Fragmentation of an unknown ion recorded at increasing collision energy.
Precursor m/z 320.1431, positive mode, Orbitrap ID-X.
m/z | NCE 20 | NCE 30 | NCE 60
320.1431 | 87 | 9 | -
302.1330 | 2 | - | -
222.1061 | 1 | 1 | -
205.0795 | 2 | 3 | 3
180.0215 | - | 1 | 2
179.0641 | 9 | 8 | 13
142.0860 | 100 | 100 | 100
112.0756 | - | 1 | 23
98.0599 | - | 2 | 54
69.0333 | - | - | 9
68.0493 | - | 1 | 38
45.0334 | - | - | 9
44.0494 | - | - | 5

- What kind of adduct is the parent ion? [M+H]+
- MolecularFormula: C16H21N3O2S
- Predicted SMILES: Cc1nn(CCNC(=O)C2CCOC2)c(C)c1-c1cccs1
